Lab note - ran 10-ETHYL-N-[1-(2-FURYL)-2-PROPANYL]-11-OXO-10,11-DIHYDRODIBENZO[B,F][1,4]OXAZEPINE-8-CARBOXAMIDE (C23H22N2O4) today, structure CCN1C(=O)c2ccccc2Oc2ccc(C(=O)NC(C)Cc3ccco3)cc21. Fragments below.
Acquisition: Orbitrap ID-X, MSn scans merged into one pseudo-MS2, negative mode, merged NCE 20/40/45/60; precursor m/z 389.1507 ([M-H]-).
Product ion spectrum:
mass: [238.0870, 389.1506, 212.1079, 209.0478, 183.0687, 184.0766, 182.0609]
height: [100, 74, 57, 39, 37, 31, 17]
